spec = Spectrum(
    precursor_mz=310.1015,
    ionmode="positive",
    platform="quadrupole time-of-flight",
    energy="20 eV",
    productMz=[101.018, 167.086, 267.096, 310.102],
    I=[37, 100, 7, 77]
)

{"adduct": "[M+H]+", "candidate_formulas": "C8H15F4N3O5 (-1.8 ppm), C17H15N3OS (+2.1 ppm), C6H15ClF3N7O2 (+4.7 ppm), C12H21FNO3PS (-7.0 ppm), C19H13F2NO (-7.4 ppm); 49 CHNOPSFCl formulas within 10 ppm", "formula": "C17H15N3OS", "fragments": "167.086 C13H11+, 101.018 C3H5N2S+", "smiles": "Cc1nnsc1C(=O)NC(c1ccccc1)c1ccccc1"}
